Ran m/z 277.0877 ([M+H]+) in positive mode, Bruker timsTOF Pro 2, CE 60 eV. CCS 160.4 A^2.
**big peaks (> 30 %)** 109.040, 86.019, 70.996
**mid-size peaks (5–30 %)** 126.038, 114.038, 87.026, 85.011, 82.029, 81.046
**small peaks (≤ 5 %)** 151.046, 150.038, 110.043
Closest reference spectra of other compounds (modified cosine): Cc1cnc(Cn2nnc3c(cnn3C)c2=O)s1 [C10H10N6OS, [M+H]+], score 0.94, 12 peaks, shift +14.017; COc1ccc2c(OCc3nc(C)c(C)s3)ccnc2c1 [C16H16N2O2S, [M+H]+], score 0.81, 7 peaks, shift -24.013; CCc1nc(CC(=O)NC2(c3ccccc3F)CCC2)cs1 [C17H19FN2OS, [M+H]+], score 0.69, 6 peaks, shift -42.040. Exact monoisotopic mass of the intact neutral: 276.0793. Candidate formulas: C12H14F2O5 (-1.8 ppm), C11H12N6OS (+4.0 ppm), C7H17FN2O6S (+4.7 ppm), C9H14FN4O3P (+6.0 ppm), C13H13ClN4O (+9.5 ppm); 38 CHNOPSFCl formulas within 10 ppm. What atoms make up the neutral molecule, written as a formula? C11H12N6OS. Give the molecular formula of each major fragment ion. 126.038 C6H8NS+; 114.038 C5H8NS+. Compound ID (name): 3-[(4,5-dimethyl-1,3-thiazol-2-yl)methyl]-7-methyl-3H,4H,7H-pyrazolo[3,4-d][1,2,3]triazin-4-one. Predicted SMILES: Cc1nc(Cn2nnc3c(cnn3C)c2=O)sc1C.
